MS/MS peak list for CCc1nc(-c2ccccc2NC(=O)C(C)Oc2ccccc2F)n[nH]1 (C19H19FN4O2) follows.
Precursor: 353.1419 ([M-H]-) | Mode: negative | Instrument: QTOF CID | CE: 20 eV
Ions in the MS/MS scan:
{{111.025, 16} <C6H4FO->;{187.099, 7} <C10H11N4->;{197.083, 5} <C11H9N4->;{198.103, 4};{213.114, 8} <C12H13N4->;{241.110, 78} <C13H13N4O->;{261.114, 9} <C16H13N4->;{281.121, 7} <C16H14FN4->;{333.135, 14} <C19H17N4O2->;{353.142, 100} <C19H18FN4O2->}
CCS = 186.5
